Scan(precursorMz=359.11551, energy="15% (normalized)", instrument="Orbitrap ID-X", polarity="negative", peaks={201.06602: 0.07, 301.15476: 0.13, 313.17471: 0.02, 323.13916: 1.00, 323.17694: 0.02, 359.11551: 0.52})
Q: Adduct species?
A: [M+Cl]-
Q: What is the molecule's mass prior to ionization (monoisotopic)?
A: 324.1474
Q: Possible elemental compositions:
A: C14H29ClN2S2 (+0.1 ppm), C13H21N6O2P (-0.8 ppm), C12H25FN4OS2 (+2.2 ppm), C19H20N2O3 (-4.0 ppm); 25 CHNOPSFCl formulas within 5 ppm
Q: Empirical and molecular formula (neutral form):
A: C19H20N2O3
Q: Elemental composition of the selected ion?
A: C19H20ClN2O3-
Q: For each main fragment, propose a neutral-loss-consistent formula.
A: 323.13916 C19H19N2O3-; 201.06602 C11H9N2O2-
Q: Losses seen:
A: ClH (hydrogen chloride) to 323.13916
Q: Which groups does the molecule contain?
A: amide; alcohol; methoxy; nitrile; benzene ring
Q: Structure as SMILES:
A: COc1ccc(CC(C)(O)CNC(=O)c2cccc(C#N)c2)cc1
